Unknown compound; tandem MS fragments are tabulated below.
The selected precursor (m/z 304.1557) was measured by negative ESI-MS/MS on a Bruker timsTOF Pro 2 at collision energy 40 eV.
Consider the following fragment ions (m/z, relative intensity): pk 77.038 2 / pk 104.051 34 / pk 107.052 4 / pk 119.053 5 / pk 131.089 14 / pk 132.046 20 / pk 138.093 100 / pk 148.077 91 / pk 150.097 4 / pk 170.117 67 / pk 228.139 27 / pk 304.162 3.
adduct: [M-H]-
formula: C17H23NO4
smiles: COC1CCCC(CC(=O)NCc2cccc(C(=O)O)c2)C1
name: 3-{[2-(3-methoxycyclohexyl)acetamido]methyl}benzoic acid
